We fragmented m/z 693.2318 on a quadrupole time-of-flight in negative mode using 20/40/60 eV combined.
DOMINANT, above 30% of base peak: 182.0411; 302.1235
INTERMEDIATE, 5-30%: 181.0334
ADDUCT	[2M-H]-
FORMULA	C18H21NO4S
SMILES	CCN(c1ccccc1)S(=O)(=O)c1ccc(C(C)(C)C(=O)O)cc1
NAME	2-{4-[ethyl(phenyl)sulfamoyl]phenyl}-2-methylpropanoic acid
